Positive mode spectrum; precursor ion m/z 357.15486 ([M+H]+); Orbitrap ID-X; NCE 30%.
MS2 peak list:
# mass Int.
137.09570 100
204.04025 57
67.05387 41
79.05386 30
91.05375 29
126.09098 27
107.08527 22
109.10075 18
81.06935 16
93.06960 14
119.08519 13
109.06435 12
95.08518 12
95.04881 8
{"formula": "C18H20N4O4", "smiles": "Cc1cc(C(=O)NC2C3CCOC3C23CCC3)nc2[nH]c(=O)[nH]c(=O)c12"}
